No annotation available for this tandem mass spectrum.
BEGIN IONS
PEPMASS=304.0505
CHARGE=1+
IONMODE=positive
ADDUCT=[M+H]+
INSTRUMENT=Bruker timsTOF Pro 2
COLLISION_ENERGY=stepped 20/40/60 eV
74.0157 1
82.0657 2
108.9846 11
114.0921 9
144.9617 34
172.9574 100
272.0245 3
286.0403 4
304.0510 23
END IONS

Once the [M+H]+ adduct is accounted for, M = 304.0505 - 1.0073 = 303.0432 Da.
Elemental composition C13H15Cl2NO3 (+1.1 ppm, RDBE 6), picked from 58 formulas within 10 ppm.
MS2 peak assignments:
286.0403 C13H14Cl2NO2+, loss of water (H2O)
172.9574 C7H3Cl2O+, loss of C6H13NO2
144.9617 C6H3Cl2+, loss of C7H13NO3
114.0921 C6H12NO+, loss of C7H4Cl2O2
108.9846 C6H2Cl+, loss of C7H14ClNO3
Fragmentation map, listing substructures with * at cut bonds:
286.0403 *CC1CC(OC)CN1C(=O)c1ccc(Cl)cc1Cl
172.9574 *C(=O)c1ccc(Cl)cc1Cl
144.9617 *c1ccc(Cl)cc1Cl
114.0921 *CC1CC(OC)CN1*
The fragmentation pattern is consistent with C(O)C1CC(OC)CN1C(=O)c1ccc(Cl)cc1Cl, formula C13H15Cl2NO3.
